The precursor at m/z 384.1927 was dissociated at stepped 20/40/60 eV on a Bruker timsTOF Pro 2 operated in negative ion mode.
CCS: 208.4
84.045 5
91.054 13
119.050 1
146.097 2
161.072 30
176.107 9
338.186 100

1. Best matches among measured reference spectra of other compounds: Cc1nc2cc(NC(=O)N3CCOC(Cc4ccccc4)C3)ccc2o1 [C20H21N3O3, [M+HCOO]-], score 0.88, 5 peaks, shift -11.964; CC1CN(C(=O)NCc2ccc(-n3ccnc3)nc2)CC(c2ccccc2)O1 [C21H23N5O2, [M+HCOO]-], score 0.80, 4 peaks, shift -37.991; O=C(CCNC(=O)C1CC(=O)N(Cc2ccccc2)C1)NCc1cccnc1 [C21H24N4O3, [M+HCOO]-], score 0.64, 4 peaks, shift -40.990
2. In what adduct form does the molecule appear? [M+HCOO]-
3. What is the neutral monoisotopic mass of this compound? 339.1947
4. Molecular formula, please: C20H25N3O2
5. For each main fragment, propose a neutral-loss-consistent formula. 338.186 C20H24N3O2-; 161.072 C9H9N2O-; 91.054 C7H7-
6. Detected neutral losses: CH2O2 (formic acid from the adduct) to 338.186
7. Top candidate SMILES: CCC(NC(=O)N1CCOC(Cc2ccccc2)C1)c1ccncc1
